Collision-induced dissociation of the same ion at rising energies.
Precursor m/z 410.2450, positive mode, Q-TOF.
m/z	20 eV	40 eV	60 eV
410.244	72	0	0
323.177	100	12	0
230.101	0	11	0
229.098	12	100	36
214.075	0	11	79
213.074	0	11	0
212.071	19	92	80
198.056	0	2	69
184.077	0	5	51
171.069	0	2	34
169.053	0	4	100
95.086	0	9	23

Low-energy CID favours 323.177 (C20H23N2O2+), whereas high-energy CID favours 169.053 (C11H7NO+).
Which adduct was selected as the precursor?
[M+H]+
Major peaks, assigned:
323.177 C20H23N2O2+; 229.098 C13H13N2O2+; 214.075 C12H10N2O2+; 212.071 C13H10NO2+; 198.056 C12H8NO2+; 184.077 C12H10NO+; 171.069 C11H9NO+; 169.053 C11H7NO+
Formula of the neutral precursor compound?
C24H31N3O3
Give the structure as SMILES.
COc1ccc(C(=O)NC(C)C2(N3CCOCC3)CCCC2)cc1-c1ccccn1
